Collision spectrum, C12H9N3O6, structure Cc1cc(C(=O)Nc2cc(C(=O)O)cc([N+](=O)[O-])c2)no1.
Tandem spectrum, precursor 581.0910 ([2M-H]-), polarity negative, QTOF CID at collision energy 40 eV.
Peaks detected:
Product m/z,rel. int.
290.044,100
218.055,11
175.051,12
163.015,38
108.009,11
82.029,42
CCS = 239.4
